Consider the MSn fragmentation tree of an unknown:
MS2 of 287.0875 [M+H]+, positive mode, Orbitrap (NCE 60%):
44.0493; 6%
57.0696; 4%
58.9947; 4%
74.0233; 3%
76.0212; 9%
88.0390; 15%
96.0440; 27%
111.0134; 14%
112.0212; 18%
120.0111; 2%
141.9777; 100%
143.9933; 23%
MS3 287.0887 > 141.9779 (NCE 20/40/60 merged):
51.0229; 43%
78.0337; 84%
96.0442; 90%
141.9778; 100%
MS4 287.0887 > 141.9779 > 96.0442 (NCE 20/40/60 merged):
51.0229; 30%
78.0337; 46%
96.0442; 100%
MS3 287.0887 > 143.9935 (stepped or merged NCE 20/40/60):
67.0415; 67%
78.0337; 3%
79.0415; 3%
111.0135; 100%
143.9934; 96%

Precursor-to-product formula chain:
C12H19N2O2S2+ -(C7H15NO2)-> C5H4NS2+
C12H19N2O2S2+ -(C7H13NO2)-> C5H6NS2+
FORMULA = C12H18N2O2S2
SMILES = CC(C)(C)OC(=O)NCCSSc1ccccn1
